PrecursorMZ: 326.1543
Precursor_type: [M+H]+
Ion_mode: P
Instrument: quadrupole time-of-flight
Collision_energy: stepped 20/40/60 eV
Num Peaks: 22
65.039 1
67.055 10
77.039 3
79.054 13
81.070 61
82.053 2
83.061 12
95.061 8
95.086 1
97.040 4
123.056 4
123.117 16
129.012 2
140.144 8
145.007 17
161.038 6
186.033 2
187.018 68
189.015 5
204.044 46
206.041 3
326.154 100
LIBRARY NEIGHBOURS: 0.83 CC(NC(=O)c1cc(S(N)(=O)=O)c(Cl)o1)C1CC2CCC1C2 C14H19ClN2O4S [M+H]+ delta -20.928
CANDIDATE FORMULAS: C10H18F3N7O2 (-1.2 ppm), C12H21F6NO2 (-1.9 ppm), C15H23N3O3S (+3.1 ppm); 36 CHNOPSFCl formulas within 10 ppm
FORMULA: C15H23N3O3S
GROUPS: amide; sulfone; imidazole
SMILES: n1ccn(C)c1S(=O)(=O)CC(=O)NC(C)C1CC2CCC1C2
